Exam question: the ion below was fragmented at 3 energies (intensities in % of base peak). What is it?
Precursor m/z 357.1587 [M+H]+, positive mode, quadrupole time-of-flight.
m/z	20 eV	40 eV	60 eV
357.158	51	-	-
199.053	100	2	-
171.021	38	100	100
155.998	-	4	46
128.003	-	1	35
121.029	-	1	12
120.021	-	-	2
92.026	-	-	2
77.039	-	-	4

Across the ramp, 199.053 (C10H12ClO2+) is the base peak at the low end and 171.021 (C8H8ClO2+) at the high end.
Fragments: 199.053 C10H12ClO2+, 171.021 C8H8ClO2+, 155.998 C7H5ClO2+, 128.003 C6H5ClO+, 121.029 C7H5O2+
Formula: C17H25ClN2O4
Smiles: CCOc1c(Cl)cc(CN2CCCC(O)(CC(N)=O)C2)cc1OC
Name: 2-{1-[(3-chloro-4-ethoxy-5-methoxyphenyl)methyl]-3-hydroxypiperidin-3-yl}acetamide
